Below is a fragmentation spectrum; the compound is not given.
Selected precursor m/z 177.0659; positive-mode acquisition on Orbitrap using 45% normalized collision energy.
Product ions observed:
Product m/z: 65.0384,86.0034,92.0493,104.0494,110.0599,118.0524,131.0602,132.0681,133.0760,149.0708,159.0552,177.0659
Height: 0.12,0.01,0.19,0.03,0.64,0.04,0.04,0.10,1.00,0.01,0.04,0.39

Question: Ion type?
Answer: [M+H]+
Question: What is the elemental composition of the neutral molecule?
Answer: C9H8N2O2
Question: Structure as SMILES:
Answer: Cc1ccn2c(C(=O)O)cnc2c1
